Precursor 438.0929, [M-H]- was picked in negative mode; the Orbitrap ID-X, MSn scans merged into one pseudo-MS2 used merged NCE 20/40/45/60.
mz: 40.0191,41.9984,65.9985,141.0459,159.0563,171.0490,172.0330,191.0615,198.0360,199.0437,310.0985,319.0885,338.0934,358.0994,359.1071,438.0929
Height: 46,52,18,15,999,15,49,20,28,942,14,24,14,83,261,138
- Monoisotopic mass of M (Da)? 439.1002
- From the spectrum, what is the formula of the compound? C22H18FN3O4S
- What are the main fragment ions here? 159.0563 C9H7N2O-; 41.9984 CNO-
- Structure, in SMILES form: COc1ccc(S(=O)(=O)Nc2ccc(-n3c(C)nc4ccccc4c3=O)cc2)cc1F
